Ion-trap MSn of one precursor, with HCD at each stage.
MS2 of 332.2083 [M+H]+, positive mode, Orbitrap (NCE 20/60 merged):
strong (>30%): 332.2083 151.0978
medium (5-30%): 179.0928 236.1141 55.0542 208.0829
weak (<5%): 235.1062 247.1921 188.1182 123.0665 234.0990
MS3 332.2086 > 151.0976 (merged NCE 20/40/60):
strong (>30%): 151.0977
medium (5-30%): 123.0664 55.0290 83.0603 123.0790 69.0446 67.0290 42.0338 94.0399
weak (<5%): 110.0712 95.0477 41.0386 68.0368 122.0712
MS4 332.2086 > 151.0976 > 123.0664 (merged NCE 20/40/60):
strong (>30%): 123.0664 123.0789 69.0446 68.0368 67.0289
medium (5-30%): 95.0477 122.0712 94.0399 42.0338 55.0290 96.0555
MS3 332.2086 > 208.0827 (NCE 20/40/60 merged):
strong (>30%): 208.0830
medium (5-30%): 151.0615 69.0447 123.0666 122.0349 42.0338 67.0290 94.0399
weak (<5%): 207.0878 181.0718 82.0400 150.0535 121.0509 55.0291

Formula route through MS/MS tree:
C17H26N5O2+ -(C10H15NO2)-> C7H11N4+ -(C2H4)-> C5H7N4+
C17H26N5O2+ -(C9H16)-> C8H10N5O2+
1. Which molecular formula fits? C17H25N5O2
2. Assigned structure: CC1CCC(N2CCCn3c2nc2c3c(=O)n(C)c(=O)n2C)CC1
